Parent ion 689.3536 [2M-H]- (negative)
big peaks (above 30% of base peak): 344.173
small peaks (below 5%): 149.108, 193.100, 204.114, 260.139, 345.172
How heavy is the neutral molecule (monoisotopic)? 345.1801
Best-fit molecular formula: C17H23N5O3
Substructures: amide; alcohol; pyrrolidine; pyrazole
Assigned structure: Cc1noc(C2CC(O)CN2C(=O)c2cc(C3CCCCC3)n[nH]2)n1
Instrument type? Bruker timsTOF Pro 2
Which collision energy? stepped 20/40/60 eV
Collision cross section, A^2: 260.0
